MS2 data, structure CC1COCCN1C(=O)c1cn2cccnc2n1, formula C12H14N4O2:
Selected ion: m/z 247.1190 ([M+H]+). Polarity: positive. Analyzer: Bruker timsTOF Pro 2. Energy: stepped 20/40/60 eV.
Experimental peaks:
Strong (>30%)	146.0355 [C7H4N3O+] 247.1197 [C12H15N4O2+]
Medium (5-30%)	118.0404 [C6H4N3+] 189.0777 [C9H9N4O+] 91.0296 145.0514 [C7H5N4+]
Weak (<5%)	164.0461
